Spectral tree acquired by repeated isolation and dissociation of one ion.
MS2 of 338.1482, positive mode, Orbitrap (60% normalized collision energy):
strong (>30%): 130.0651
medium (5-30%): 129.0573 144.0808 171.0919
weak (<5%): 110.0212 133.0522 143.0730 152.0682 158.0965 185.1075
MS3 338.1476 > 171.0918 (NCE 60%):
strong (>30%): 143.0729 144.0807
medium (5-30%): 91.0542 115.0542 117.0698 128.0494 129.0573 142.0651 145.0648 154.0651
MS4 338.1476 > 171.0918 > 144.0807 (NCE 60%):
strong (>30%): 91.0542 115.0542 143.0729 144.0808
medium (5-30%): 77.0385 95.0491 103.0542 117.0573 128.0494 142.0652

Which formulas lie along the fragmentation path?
C17H19F3N3O+ -(C6H8F3NO)-> C11H11N2+ -(CHN)-> C10H10N+
- So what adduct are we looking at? [M+H]+
- Predicted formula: C17H18F3N3O
- Structure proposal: CC1CN(C(=O)c2ccnc3ccccc23)CCN1CC(F)(F)F
